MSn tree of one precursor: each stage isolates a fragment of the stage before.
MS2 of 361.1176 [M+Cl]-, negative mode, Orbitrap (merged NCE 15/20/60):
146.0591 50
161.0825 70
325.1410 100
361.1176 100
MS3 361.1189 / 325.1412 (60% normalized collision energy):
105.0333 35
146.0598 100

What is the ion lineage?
C16H18ClN6O2-, minus ClH gives C16H17N6O2-
1. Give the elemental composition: C16H18N6O2
2. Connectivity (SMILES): COc1ncccc1CNC(=O)Nc1cnc2c(c1)c(C)nn2C
